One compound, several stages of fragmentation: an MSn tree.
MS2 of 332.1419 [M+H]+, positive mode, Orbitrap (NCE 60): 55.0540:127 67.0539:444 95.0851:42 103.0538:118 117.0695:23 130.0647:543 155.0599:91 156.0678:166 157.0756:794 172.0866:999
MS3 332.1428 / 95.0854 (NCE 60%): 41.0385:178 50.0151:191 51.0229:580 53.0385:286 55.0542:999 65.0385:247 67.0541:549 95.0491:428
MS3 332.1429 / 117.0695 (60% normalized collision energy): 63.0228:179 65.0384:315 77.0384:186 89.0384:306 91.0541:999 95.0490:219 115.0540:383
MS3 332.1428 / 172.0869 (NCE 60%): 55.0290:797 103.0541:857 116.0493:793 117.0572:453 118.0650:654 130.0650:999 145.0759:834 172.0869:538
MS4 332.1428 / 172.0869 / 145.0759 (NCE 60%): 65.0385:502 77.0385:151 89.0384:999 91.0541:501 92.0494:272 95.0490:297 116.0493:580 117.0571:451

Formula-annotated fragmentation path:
C17H22N3O2S+, minus C10H11N3O2S gives C7H11+
C17H22N3O2S+, minus C7H12O2S gives C10H10N3+, minus CHN gives C9H9N2+
{"formula": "C17H21N3O2S", "smiles": "O=S(=O)(CC1CC2(CC2)C1)NCc1ccccc1-n1ccnc1"}
